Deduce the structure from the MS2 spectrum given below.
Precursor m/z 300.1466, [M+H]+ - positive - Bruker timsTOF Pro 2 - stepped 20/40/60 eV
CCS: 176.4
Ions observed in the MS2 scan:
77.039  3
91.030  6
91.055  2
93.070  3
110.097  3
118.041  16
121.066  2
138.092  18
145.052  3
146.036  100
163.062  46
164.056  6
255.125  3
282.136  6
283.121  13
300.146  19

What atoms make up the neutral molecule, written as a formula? C15H17N5O2. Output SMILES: O=C1CCC(NC(=O)c2cn3cccnc3n2)C(C2CC2)N1.
